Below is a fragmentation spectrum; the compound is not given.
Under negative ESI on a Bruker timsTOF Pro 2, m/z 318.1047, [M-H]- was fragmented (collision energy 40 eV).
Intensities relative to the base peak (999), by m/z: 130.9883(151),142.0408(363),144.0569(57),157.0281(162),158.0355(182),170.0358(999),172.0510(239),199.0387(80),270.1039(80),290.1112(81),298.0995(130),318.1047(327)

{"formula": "C16H15F2N3O2", "groups": "amide; lactam; nitrile; benzene ring", "smiles": "N#Cc1ccc2c(c1)N(C(=O)C1CCC(F)(F)CC1)CC(=O)N2"}
